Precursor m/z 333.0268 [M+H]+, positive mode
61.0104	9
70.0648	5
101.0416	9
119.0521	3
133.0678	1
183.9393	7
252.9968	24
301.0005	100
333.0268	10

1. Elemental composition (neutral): C12H17BrN2O2S
2. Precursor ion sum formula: C12H18BrN2O2S+
3. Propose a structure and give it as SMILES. c1(Br)cncc(C(=O)NCC(CCSC)OC)c1
4. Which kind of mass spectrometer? Orbitrap ID-X
5. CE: NCE 15%
